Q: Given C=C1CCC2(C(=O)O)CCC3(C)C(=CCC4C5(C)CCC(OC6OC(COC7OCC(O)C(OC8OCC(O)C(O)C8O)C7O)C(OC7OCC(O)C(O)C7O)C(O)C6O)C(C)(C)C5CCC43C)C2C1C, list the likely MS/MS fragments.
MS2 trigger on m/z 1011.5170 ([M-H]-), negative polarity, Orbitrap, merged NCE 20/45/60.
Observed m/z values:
strong (>30%): 71.0135 453.3360 113.0242 131.0347 85.0292 89.0242 101.0241 125.0242
